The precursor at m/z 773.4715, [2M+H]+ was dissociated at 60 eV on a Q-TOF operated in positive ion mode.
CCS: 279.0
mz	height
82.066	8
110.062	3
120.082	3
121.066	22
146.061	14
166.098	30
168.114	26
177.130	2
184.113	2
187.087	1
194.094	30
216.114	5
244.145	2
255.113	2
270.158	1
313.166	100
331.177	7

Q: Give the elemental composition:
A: C21H30N4O3
Q: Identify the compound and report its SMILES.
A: Cc1noc(C2CCN(C(=O)NCc3cccc(COC(C)(C)C)c3)CC2)n1
Q: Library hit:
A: N-({3-[(tert-butoxy)methyl]phenyl}methyl)-4-(3-methyl-1,2,4-oxadiazol-5-yl)piperidine-1-carboxamide
